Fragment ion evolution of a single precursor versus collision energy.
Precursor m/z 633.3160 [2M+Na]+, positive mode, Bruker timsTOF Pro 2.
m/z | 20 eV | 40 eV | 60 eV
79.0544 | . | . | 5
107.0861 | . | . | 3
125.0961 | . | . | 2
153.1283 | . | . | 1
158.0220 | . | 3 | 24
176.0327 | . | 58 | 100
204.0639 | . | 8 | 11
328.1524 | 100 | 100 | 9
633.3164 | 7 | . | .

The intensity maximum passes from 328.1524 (C17H23NNaO4+) at low energy to 176.0327 (C7H7NNaO3+) at high energy.
1. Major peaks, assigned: 328.1524 C17H23NNaO4+; 204.0639 C9H11NNaO3+; 176.0327 C7H7NNaO3+; 158.0220 C7H5NNaO2+
2. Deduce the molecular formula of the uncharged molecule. C17H23NO4
3. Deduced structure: CCOC1CC(OC(=O)c2ccc(C)[nH]c2=O)C12CCCC2
